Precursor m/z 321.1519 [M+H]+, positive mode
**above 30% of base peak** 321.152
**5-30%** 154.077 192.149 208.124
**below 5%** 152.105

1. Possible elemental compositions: C10H20N6O6 (+0.6 ppm), C16H18F2N4O (-0.8 ppm), C11H24N6OS2 (-2.1 ppm), C13H25ClN4OS (+2.7 ppm), C11H16N10O2 (-3.6 ppm); 20 CHNOPSFCl formulas within 5 ppm
2. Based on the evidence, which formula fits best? C16H18F2N4O
3. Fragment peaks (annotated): 208.124 C11H15FN3+, 192.149 C11H18N3+, 154.077 C7H9FN3+
4. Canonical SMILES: c1nc(OCC2CCN(c3ncnc(CC)c3F)C2)ccc1F
5. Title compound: 4-ethyl-5-fluoro-6-(3-{[(5-fluoropyridin-2-yl)oxy]methyl}pyrrolidin-1-yl)pyrimidine
6. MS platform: Orbitrap ID-X
7. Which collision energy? 20% (normalized)
